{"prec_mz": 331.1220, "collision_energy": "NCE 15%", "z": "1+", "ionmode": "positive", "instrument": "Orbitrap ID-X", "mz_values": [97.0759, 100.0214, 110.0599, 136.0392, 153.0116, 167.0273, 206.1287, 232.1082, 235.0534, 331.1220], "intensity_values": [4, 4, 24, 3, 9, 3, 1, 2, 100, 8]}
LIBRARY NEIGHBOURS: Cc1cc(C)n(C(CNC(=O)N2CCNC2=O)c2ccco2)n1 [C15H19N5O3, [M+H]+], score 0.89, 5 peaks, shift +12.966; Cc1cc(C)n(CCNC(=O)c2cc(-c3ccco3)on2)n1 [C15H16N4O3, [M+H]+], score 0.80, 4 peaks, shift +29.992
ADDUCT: [M+H]+
CANDIDATE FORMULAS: C12H23FO7S (-0.4 ppm), C16H18N4O2S (-1.0 ppm), C11H19ClN8S (+1.6 ppm); 31 CHNOPSFCl formulas within 5 ppm
FORMULA: C16H18N4O2S
FRAGMENTS: 235.0534 C11H11N2O2S+; 153.0116 C6H5N2OS+; 110.0599 C6H8NO+; 100.0214 C4H6NS+; 97.0759 C5H9N2+
GROUPS: urea, furan, thiophene, pyrazole
SMILES: Cc1cc(C)n(C(CNC(=O)Nc2cccs2)c2ccco2)n1
